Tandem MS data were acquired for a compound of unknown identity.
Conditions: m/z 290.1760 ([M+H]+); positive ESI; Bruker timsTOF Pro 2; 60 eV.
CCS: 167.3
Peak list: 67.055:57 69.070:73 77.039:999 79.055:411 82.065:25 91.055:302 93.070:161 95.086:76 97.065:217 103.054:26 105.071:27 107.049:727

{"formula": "C17H23NO3", "smiles": "CC1(C)C(NC(=O)Cc2ccccc2O)C2CCCOC21"}
